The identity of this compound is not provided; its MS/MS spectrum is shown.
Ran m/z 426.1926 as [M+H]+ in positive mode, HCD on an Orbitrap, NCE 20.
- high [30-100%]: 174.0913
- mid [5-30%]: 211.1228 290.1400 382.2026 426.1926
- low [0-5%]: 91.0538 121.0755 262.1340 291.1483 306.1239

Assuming [M+H]+, what neutral mass results? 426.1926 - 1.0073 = 425.1853 Da.
Formula: C24H28ClN3O2, -4.0 ppm, RDBE 12 (one of 61 candidates at 5 ppm).
Explaining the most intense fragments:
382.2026 C23H29ClN3+, loss of CO2
211.1228 C14H15N2+, loss of C10H14ClNO2
174.0913 C11H12NO+, loss of C13H17ClN2O
91.0538 C7H7+, loss of C17H22ClN3O2; benzyl/tropylium
These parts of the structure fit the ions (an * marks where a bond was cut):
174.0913 *Cc1cn(C)c2ccc(OC)cc12
91.0538 *Cc1ccccc1*
Identified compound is N-[(2-CHLOROPHENYL)METHYL]-1-[(5-METHOXY-1-METHYL-1H-INDOL-3-YL)METHYL]PIPERIDINE-4-CARBOXAMIDE; C24H28ClN3O2; COc1ccc2c(c1)c(CN1CCC(C(=O)NCc3ccccc3Cl)CC1)cn2C
